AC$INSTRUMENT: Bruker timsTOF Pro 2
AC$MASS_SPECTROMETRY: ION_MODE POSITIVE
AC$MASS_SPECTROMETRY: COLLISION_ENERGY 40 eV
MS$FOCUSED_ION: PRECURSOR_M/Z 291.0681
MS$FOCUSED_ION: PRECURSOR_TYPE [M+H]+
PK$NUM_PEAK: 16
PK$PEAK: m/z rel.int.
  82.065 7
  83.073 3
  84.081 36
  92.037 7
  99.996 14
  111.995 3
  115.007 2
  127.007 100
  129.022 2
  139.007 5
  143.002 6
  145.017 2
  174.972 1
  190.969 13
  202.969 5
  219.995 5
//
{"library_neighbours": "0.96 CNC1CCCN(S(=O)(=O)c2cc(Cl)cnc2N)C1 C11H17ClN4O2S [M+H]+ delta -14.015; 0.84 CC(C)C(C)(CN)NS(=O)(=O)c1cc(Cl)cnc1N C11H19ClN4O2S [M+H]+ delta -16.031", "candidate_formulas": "C7H18N2O6S2 (+0.7 ppm), C10H15ClN4O2S (+1.4 ppm), C10H14F4O3S (+2.9 ppm), C13H13F3O2S (+6.9 ppm), C9H16F2O6S (-9.5 ppm); 50 CHNOPSFCl formulas within 10 ppm", "formula": "C10H15ClN4O2S", "precursor_ion": "C10H16ClN4O2S+", "fragments": "219.995 C6H7ClN3O2S+; 202.969 C6H4ClN2O2S+; 190.969 C5H4ClN2O2S+; 111.995 C5H3ClN+; 92.037 C5H4N2+; 84.081 C5H10N+; 82.065 C5H8N+", "smiles": "Nc1ncc(Cl)cc1S(=O)(=O)N1CCCC(N)C1"}
